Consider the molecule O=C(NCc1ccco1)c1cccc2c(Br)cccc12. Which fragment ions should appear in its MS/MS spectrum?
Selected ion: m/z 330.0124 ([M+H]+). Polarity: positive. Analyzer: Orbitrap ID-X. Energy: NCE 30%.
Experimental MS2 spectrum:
x=53.0383, rel_int=2, assignment=C4H5+
x=81.0331, rel_int=97, assignment=C5H5O+
x=182.0599, rel_int=10, assignment=C12H8NO+
x=232.9596, rel_int=100, assignment=C11H6BrO+
